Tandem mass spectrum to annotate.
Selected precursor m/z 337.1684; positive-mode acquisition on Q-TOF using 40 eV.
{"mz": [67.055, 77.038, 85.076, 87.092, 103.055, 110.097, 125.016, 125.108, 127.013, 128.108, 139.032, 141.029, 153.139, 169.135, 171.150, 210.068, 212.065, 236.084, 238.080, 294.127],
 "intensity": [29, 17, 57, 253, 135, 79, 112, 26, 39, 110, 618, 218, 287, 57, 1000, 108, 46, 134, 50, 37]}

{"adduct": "[M+H]+", "neutral_mass": "336.1605", "precursor_ion": "C18H26ClN2O2+", "fragments": "171.150 C9H19N2O+; 153.139 C9H17N2+; 139.032 C8H8Cl+; 103.055 C8H7+; 87.092 C4H11N2+", "diagnostic_ions": "125.016 = chlorobenzyl", "formula": "C18H25ClN2O2", "rdbe": "7", "groups": "amide, alcohol, tertiary amine, benzene ring, piperazine, aryl chloride", "smiles": "O=C(CCc1ccccc1Cl)N1CCN(C2CCCC2O)CC1"}
